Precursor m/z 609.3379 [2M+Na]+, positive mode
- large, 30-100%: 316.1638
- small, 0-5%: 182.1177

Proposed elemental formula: C15H23N3O3. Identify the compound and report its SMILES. CCOC1CC1C(=O)N1CCCC1c1noc(C(C)C)n1. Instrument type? Bruker timsTOF Pro 2. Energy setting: 40 eV. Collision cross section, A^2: 256.1.
